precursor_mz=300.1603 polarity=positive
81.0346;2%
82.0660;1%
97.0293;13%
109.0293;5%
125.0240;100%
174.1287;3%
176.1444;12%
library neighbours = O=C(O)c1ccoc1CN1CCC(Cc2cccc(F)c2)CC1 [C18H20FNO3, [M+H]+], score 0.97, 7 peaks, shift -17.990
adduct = [M+H]+
candidate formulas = C12H27Cl2N3O (-0.3 ppm), C18H21NO3 (+2.9 ppm), C10H26ClN5OS (-5.5 ppm); 24 CHNOPSFCl formulas within 10 ppm
formula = C18H21NO3
fragments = 176.1444 C12H18N+; 125.0240 C6H5O3+; 97.0293 C5H5O2+
smiles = O=C(O)c1ccoc1CN1CCC(Cc2ccccc2)CC1
instrument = Bruker timsTOF Pro 2
collision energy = 40 eV
ccs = 172.0
